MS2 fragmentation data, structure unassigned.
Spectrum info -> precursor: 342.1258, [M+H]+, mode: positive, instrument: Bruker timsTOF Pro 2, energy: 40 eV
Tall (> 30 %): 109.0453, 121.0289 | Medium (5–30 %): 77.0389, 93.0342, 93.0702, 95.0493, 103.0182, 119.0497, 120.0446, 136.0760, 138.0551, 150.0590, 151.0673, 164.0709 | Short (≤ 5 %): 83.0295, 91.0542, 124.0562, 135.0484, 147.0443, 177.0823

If [M+H]+ is correct, the neutral compound is 342.1258 - 1.0073 = 341.1185 Da.
Mass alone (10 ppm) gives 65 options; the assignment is C18H16FN3O3, error +2.8 ppm, RDBE 12.
Annotated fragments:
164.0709 C9H10NO2+, loss of C9H7FN2O
151.0673 C8H8FN2+, loss of C10H9NO3
136.0760 C8H10NO+, loss of C10H7FN2O2
121.0289 C7H5O2+, loss of C11H12FN3O
109.0453 C7H6F+, loss of C11H11N3O3; fluorobenzyl
103.0182 C7H3O+, loss of C11H14FN3O2
95.0493 C6H7O+, loss of C12H10FN3O2
These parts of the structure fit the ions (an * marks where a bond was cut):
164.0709 *C(C)Oc1ccc(C(N)=O)cc1
121.0289 *Oc1ccc(C(*)=O)cc1
109.0453 *Cc1ccc(F)cc1
103.0182 *C(=O)c1ccc(*)cc1
We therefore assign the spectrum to c1cc(OC(C)c2nc(Cc3ccc(F)cc3)no2)ccc1C(N)=O, a compound of formula C18H16FN3O3.
This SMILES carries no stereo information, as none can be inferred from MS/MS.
